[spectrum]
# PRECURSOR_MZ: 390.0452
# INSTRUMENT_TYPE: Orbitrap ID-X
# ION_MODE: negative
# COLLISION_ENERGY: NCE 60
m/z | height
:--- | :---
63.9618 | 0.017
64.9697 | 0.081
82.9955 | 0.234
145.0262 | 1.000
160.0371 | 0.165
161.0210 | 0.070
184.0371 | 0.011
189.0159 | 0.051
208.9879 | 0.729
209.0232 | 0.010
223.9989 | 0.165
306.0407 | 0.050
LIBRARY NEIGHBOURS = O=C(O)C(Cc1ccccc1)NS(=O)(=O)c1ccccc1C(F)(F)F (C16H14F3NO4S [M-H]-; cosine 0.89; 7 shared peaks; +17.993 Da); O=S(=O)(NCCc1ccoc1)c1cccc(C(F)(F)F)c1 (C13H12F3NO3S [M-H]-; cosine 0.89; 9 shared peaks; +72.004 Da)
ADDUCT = [M-H]-
FORMULA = C16H16F3NO3S2
GROUPS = alcohol; sulfonamide; benzene ring; thiophene; trifluoromethyl
SMILES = O=S(=O)(NCC(O)(c1cccs1)C1CC1)c1cccc(C(F)(F)F)c1
